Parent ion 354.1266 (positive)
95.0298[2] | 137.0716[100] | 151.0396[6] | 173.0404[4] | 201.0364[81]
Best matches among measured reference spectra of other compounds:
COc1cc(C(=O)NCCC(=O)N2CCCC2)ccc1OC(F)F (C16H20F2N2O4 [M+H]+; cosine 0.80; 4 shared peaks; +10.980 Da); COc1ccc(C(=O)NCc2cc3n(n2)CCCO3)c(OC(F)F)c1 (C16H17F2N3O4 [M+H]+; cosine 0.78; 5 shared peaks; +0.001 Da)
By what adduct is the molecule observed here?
[M+H]+
Formula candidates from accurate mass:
C16H17F2N3O4 (+1.7 ppm), C16H21Cl2N5 (+5.4 ppm), C17H24NO3PS (-6.0 ppm); 83 CHNOPSFCl formulas within 10 ppm
Proposed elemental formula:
C16H17F2N3O4
Interpreted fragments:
201.0364 C9H7F2O3+, 173.0404 C8H7F2O2+
What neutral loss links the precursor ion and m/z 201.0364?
C7H11N3O
Structure, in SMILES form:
n12nc(CNC(=O)c3ccc(OC)c(OC(F)F)c3)cc1OCCC2
Instrument:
Bruker timsTOF Pro 2
Energy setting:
40 eV
CCS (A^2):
184.9
